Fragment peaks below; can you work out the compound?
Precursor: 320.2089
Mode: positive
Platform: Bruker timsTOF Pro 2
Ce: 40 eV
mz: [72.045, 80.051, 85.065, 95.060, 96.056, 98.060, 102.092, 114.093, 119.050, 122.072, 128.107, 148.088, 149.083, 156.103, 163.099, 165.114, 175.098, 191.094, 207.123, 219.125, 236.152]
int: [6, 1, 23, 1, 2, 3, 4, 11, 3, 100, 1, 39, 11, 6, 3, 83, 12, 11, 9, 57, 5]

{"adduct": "[M+H]+", "neutral_mass": "319.2008", "fragments": "219.125 C11H15N4O+, 165.114 C8H13N4+, 148.088 C8H10N3+, 122.072 C6H8N3+, 85.065 C5H9O+", "formula": "C16H25N5O2", "groups": "amide, aniline nitrogen, piperazine, pyrimidine", "name": "3-methyl-N-{3-oxo-3-[4-(pyrimidin-2-yl)piperazin-1-yl]propyl}butanamide", "smiles": "C(CNC(=O)CC(C)C)C(=O)N1CCN(c2ncccn2)CC1"}
